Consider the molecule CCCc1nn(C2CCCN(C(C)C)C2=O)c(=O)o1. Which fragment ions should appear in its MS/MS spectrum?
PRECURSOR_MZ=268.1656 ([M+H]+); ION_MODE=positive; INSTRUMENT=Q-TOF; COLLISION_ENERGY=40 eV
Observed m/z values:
30-100%: 70.0650 [C4H8N+] 85.0764 [C4H9N2+] 111.0554 [C5H7N2O+] 113.0712 [C5H9N2O+]
5-30%: 86.0603 [C4H8NO+] 111.1046 [C7H13N+] 112.0874 112.1123 [C7H14N+] 127.1234 [C7H15N2+] 139.0506 [C6H7N2O2+] 153.1025 [C8H13N2O+] 155.1188 [C8H15N2O+]
